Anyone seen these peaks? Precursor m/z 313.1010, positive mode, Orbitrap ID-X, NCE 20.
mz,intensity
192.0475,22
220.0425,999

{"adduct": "[M+H]+", "formula": "C17H16N2O2S", "precursor_ion": "C17H17N2O2S+", "fragments": "220.0425 C11H10NO2S+", "smiles": "O=C(CC1CSc2ccccc2NC1=O)Nc1ccccc1"}
